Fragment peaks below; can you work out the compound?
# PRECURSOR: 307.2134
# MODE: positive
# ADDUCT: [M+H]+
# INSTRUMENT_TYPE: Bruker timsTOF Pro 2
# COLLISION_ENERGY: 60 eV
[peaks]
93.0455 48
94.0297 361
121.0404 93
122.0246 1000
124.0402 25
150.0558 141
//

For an [M+H]+ ion, the uncharged species has mass 307.2134 - 1.0073 = 306.2061 Da.
Accurate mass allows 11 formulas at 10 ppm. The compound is C16H26N4O2 (+1.8 ppm, 6 rings plus double bonds).
Key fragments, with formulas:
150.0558 C8H8NO2+, loss of C8H19N3
122.0246 C6H4NO2+, loss of C10H23N3
121.0404 C6H5N2O+, loss of C10H22N2O
94.0297 C5H4NO+, loss of C11H23N3O
93.0455 C5H5N2+, loss of C11H22N2O2
Suggested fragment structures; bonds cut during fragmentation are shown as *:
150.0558 *C(=O)c1cccnc1OCC
122.0246 *Oc1ncccc1C(*)=O
121.0404 *NC(=O)c1cccnc1*
94.0297 *Oc1ncccc1*
The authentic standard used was 2-ethoxy-N-[2-(4-methylpiperazin-1-yl)propyl]pyridine-3-carboxamide, C16H26N4O2, SMILES CCOc1ncccc1C(=O)NCC(C)N1CCN(C)CC1.
